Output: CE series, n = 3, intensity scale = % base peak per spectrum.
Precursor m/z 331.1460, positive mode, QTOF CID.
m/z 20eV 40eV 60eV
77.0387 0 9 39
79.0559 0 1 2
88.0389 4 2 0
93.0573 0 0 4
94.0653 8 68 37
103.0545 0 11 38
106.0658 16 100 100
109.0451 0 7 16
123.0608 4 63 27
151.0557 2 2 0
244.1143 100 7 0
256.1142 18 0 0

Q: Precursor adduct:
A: [M+H]+
Q: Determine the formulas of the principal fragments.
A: 256.1142 C16H15FNO+; 244.1143 C15H15FNO+; 123.0608 C8H8F+; 109.0451 C7H6F+; 103.0545 C8H7+; 94.0653 C6H8N+; 77.0387 C6H5+
Q: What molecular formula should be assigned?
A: C18H19FN2O3
Q: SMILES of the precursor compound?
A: COC(=O)NCc1ccc(NC(=O)CCc2cccc(F)c2)cc1
